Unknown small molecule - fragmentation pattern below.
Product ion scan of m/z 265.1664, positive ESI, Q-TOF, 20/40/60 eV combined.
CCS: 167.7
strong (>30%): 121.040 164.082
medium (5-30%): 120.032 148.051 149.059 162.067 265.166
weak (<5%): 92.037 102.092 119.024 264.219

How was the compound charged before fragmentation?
[M+H]+
Looking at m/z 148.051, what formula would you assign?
C7H6N3O+
What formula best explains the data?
C13H20N4O2
Calc. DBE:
6
Please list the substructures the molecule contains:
methoxy; aniline nitrogen; urea; pyridine
SMILES:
COC1(C)CN(C(=O)Nc2ccc(N(C)C)nc2)C1
